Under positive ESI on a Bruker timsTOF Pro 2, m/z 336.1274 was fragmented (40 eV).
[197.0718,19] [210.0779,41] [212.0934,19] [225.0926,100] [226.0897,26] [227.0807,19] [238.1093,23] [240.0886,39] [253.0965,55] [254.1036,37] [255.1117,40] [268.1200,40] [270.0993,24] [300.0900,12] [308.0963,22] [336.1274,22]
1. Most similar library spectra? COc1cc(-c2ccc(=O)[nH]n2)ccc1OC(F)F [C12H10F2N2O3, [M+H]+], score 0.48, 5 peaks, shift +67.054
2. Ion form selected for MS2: [M+H]+
3. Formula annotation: C15H15F2N5O2
4. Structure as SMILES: CCn1cnc2c(Nc3ccc(OC(F)F)c(OC)c3)ncnc21
